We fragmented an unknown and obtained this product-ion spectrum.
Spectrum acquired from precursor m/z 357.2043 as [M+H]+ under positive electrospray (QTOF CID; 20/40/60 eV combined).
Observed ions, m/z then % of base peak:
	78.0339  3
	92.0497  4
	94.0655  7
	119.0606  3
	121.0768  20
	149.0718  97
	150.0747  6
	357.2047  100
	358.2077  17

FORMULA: C18H24N6O2
SMILES: CN(C)c1ccncc1C(=O)NCC1CCC(c2nc(C3CC3)n[nH]2)O1
